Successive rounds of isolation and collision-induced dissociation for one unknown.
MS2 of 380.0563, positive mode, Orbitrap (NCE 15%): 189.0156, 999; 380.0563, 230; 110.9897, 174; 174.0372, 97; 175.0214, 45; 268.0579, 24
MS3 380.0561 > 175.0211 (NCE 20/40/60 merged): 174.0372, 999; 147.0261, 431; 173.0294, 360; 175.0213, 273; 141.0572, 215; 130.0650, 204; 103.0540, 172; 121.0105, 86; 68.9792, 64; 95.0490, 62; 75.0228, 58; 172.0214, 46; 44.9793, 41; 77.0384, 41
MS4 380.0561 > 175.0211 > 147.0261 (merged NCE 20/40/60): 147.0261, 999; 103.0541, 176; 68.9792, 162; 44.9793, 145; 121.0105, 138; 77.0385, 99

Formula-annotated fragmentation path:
C18H13F3NO3S+ -(C8H6F3NO2)-> C10H7OS+ -(CO)-> C9H7S+
- Precursor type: [M+H-H2O]+
- Formula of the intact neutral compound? C18H14F3NO4S
- Elucidated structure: O=C(NCC(O)c1ccc(-c2cccs2)o1)c1ccc(OC(F)(F)F)cc1
